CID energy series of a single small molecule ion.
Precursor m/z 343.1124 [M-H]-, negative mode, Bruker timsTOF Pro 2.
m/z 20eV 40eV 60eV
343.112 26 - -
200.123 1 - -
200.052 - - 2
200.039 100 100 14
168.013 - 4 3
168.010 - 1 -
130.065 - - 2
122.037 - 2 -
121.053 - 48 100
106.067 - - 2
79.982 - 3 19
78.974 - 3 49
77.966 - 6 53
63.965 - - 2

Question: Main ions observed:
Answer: 200.039 C8H10NO3S-, 79.982 H2NO2S-, 78.974 HNO2S-, 77.966 NO2S-
Question: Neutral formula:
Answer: C18H20N2O3S
Question: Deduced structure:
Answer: COc1ccc(C)cc1S(=O)(=O)NCCc1c[nH]c2ccccc12
Question: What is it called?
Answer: N-[2-(1H-indol-3-yl)ethyl]-2-methoxy-5-methylbenzene-1-sulfonamide
